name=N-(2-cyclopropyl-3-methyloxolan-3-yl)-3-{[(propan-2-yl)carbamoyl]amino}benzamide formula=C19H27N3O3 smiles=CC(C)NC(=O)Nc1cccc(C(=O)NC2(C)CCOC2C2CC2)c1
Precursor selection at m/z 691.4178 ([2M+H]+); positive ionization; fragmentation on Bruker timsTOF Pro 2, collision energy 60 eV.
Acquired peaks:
ABUNDANT [over 30%] at m/z 125.0970 [C8H13O+]	205.0983 [C11H13N2O2+].
LESS ABUNDANT [5 to 30%] at m/z 124.1128 [C8H14N+]	146.0246 [C8H4NO2+]	204.1133 [C11H14N3O+]	222.1223 [C11H16N3O2+].
LOW ABUNDANCE [up to 5%] at m/z 81.0701 [C6H9+]	83.0472 [C5H7O+]	107.0872 [C8H11+]	163.0514 [C8H7N2O2+]	206.0975	222.1288.
CCS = 265.5
